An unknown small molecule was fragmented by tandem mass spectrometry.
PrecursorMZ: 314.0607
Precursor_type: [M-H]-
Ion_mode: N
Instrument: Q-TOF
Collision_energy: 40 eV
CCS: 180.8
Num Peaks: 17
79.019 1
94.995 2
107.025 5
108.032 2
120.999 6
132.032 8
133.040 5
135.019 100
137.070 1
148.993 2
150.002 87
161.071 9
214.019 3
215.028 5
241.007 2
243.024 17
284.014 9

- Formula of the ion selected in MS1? C15H12N3O3S-
- Top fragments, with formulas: 284.014 C13H6N3O3S-, 150.002 C7H4NOS-, 135.019 C6H3N2O2-, 133.040 C7H5N2O-, 132.032 C7H4N2O-, 120.999 C6H3NS-, 107.025 C5H3N2O-
- Annotation, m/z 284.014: C13H6N3O3S-
- To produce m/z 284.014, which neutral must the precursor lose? C2H6
- Neutral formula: C15H13N3O3S
- Degrees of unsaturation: 11
- Functional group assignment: amide; pyridine; furan; thiazole
- Tentative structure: CCn1cc(NC(=O)c2csc(-c3ccco3)n2)ccc1=O
